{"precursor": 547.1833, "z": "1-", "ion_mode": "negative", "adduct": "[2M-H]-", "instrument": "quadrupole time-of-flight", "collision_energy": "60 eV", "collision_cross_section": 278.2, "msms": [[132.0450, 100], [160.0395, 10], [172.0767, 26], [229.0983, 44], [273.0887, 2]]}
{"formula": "C14H14N2O4", "smiles": "Cc1ccc2oc(C(=O)N3CCCC3C(=O)O)cc2n1"}
